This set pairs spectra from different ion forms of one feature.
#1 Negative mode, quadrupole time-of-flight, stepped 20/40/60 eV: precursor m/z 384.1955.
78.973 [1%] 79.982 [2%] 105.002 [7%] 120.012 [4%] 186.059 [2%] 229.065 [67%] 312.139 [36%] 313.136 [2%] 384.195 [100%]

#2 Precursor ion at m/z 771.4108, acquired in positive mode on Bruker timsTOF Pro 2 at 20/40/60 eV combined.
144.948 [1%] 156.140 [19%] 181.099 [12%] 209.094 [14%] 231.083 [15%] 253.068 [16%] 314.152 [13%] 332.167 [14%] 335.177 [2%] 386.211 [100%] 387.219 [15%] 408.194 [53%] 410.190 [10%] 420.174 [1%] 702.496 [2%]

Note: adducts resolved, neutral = 385.2028 from 384.1955 as [M-H]-, 385.2018 from 771.4108 as [2M+H]+.
Q: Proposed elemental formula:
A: C18H31N3O4S
Q: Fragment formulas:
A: from the [M-H]- precursor, 312.139 C14H22N3O3S-; 229.065 C9H13N2O3S-; 120.012 C3H6NO2S-; 105.002 C3H5O2S-
Q: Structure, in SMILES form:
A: O=C(NC1CCCN(S(=O)(=O)C2CC2)C1)N1CCCC(OC2CCC2)C1
Q: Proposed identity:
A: 3-cyclobutoxy-N-[(3R)-1-(cyclopropanesulfonyl)piperidin-3-yl]piperidine-1-carboxamide
